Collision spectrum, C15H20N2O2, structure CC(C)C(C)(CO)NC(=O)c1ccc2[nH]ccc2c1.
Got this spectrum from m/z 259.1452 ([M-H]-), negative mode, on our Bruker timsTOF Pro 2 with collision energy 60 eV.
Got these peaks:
114.0353;182 "C8H4N-"
115.0434;999 "C8H5N-"
116.0509;968 "C8H6N-"
129.0581;20
141.0459;432 "C9H5N2-"
142.0670;198
167.0612;58 "C11H7N2-"
185.0710;24 "C11H9N2O-"
199.0873;63 "C12H11N2O-"
